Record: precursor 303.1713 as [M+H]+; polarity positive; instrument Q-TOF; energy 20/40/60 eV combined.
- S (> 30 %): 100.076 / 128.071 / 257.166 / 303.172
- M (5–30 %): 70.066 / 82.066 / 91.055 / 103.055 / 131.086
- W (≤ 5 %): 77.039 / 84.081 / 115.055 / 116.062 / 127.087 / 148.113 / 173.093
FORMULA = C17H22N2O3
SMILES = O=C(CN1CCCC1C(=O)O)NCC1(c2ccccc2)CC1
NAME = 1-({[(1-phenylcyclopropyl)methyl]carbamoyl}methyl)pyrrolidine-2-carboxylic acid
